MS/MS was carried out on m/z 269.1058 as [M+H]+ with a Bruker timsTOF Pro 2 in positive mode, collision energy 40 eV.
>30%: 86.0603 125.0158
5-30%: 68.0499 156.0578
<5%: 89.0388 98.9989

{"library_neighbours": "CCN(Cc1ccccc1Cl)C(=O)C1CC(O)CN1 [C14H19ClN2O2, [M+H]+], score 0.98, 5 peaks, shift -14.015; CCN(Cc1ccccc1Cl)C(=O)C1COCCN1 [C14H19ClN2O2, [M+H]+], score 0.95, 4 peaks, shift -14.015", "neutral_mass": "268.0979", "formula": "C13H17ClN2O2", "fragments": "156.0578 C8H11ClN+; 125.0158 C7H6Cl+; 86.0603 C4H8NO+; 68.0499 C4H6N+", "name": "N-[(2-chlorophenyl)methyl]-4-hydroxy-N-methylpyrrolidine-2-carboxamide", "smiles": "CN(Cc1ccccc1Cl)C(=O)C1CC(O)CN1"}
